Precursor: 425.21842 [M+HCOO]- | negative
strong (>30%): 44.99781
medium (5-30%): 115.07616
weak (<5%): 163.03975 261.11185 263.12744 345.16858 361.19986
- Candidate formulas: C21H32O6 (+0.9 ppm), C19H34F2O3S (+1.4 ppm), C12H26F2N10O2 (-1.6 ppm), C18H33FO7 (-2.1 ppm), C15H28N10S (-4.5 ppm); 24 CHNOPSFCl formulas within 5 ppm
- Formula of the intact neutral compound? C21H32O6
- Fragment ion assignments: 115.07616 C6H11O2-; 44.99781 CHO2-
- Note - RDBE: 6
- Which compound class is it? Naphthofurans
- Write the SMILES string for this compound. CCCCCC(=O)OC1C=C2C(=O)OCC2(O)C2(C)CCC(O)C(C)(C)C12
- Instrument: Orbitrap ID-X
- CE: 30% (normalized)
